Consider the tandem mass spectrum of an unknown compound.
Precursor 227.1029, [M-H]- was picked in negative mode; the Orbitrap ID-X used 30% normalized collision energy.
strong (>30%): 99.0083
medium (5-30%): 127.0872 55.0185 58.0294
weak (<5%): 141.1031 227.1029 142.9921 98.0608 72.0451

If [M-H]- is correct, the neutral compound is 227.1029 + 1.0073 = 228.1102 Da.
Candidates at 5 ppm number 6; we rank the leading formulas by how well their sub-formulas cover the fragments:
C8H18F2N2OS -2.7 ppm, 98%
C10H16N2O4 -3.6 ppm, 98%
C5H17ClN6O2 +0.1 ppm, 9%
C9H19F2O2P +4.8 ppm, 8%
C11H17FN2S +2.3 ppm, 0%
Tied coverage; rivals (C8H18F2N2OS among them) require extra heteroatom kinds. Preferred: C10H16N2O4, -3.6 ppm, RDBE 4.
Peak-by-peak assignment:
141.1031 C7H13N2O-, loss of C3H2O3
127.0872 C6H11N2O-, loss of C4H4O3
99.0083 C4H3O3-, loss of C6H12N2O
58.0294 C2H4NO-, loss of C8H11NO3
55.0185 C3H3O-, loss of C7H12N2O3
Fragmentation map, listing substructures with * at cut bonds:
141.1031 *CCC(=O)N1CCN(*)CC1
127.0872 *N1CCN(C(C)=O)CC1
99.0083 *C(=O)CCC(=O)O
58.0294 *N(*)C(C)=O
Spectrum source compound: CC(=O)N1CCN(C(=O)CCC(=O)O)CC1, C10H16N2O4.
